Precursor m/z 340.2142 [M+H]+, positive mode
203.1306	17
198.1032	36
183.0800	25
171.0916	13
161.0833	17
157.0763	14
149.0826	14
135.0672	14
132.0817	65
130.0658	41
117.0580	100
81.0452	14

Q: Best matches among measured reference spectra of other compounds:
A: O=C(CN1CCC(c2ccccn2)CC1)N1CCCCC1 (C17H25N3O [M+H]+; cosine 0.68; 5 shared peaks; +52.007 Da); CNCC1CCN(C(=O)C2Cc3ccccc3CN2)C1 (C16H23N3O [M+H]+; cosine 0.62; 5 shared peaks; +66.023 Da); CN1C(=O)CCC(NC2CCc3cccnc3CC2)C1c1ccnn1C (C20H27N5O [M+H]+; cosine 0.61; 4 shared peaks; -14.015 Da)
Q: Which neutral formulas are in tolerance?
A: C11H27ClFN9 (+2.1 ppm), C19H25N5O (+3.0 ppm), C16H29N5OS (-7.0 ppm), C16H31F2NO2S (+7.6 ppm); 21 CHNOPSFCl formulas within 10 ppm
Q: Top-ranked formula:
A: C19H25N5O
Q: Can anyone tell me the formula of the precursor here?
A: C19H26N5O+
Q: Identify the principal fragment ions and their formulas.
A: 203.1306 C11H15N4+; 198.1032 C12H12N3+; 161.0833 C8H9N4+; 135.0672 C6H7N4+; 132.0817 C9H10N+; 130.0658 C9H8N+; 117.0580 C8H7N+; 81.0452 C4H5N2+
Q: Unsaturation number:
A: 10
Q: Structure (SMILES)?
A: C1(CO)CCCCN1c1cc(N2CCNc3ccccc3C2)ncn1
Q: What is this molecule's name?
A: {1-[6-(2,3,4,5-tetrahydro-1H-1,4-benzodiazepin-4-yl)pyrimidin-4-yl]piperidin-2-yl}methanol
Q: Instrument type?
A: Bruker timsTOF Pro 2
Q: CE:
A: 60 eV
Q: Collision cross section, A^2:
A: 181.2
